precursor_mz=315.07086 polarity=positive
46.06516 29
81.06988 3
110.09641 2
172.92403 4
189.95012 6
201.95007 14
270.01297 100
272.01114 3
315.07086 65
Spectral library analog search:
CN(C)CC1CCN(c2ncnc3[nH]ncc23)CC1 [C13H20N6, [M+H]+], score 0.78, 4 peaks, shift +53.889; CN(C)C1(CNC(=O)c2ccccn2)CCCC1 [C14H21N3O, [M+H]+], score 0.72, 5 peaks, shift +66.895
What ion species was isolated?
[M+H]+
Candidate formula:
C13H19BrN2O2
Fragmentation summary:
270.01297 C11H13BrNO2+; 201.95007 C6H5BrNO2+; 189.95012 C5H5BrNO2+; 172.92403 C5H2BrO2+; 46.06516 C2H8N+
Neutral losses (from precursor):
C2H7N (dimethylamine or ethylamine) to 270.01297
Suggested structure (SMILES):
CN(C)C1(CNC(=O)c2ccc(Br)o2)CCCC1
Which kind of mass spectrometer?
Orbitrap ID-X
Collision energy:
20% (normalized)
